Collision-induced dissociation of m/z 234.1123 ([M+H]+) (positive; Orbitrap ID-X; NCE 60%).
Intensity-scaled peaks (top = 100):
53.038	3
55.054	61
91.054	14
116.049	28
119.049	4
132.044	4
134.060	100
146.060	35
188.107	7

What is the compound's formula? C13H15NO3
NP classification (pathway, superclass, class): Alkaloids; Pseudoalkaloids; Isoindole alkaloids
Molecular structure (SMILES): CC(C)C(C(=O)O)N1Cc2ccccc2C1=O
Name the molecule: (2R)-3-methyl-2-(1-oxo-2,3-dihydro-1H-isoindol-2-yl)butanoic acid
From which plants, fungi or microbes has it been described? Hericium erinaceus
